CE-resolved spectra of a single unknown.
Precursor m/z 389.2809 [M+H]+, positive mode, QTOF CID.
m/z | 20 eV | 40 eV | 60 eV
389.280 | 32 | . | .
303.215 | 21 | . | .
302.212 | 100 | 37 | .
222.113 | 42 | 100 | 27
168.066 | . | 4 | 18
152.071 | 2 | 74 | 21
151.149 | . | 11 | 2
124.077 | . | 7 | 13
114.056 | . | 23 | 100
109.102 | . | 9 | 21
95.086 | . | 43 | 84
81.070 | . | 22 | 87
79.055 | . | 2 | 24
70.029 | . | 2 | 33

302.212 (C19H28NO2+) rules the low-energy spectrum, and 114.056 (C5H8NO2+) rules the high-energy one.
Question: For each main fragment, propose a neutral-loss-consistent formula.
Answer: 302.212 C19H28NO2+; 222.113 C12H16NO3+; 168.066 C8H10NO3+; 152.071 C8H10NO2+; 151.149 C11H19+; 124.077 C7H10NO+; 114.056 C5H8NO2+; 109.102 C8H13+
Question: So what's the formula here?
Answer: C23H36N2O3
Question: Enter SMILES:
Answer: O=C(NC1CCC2(CCCCC2)CC1)C1CC=CCC1C(=O)N1CCOCC1
